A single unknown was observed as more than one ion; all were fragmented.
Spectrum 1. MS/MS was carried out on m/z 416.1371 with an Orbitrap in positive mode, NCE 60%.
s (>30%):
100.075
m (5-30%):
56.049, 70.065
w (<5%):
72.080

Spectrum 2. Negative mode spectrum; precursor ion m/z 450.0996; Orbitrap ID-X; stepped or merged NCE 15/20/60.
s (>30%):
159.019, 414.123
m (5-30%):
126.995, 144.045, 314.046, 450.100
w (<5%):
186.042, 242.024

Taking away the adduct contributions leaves 415.1298 from 416.1371 as [M+H]+; 415.1302 from 450.0996 as [M+Cl]-.
Formula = C21H22ClN3O4
Fragments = from the [M+H]+ precursor, 100.075 C5H10NO+, 72.080 C4H10N+, 70.065 C4H8N+, 56.049 C3H6N+
Smiles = CC(Oc1ccccc1Cl)C(=O)Nc1ccc2onc(CN3CCOCC3)c2c1
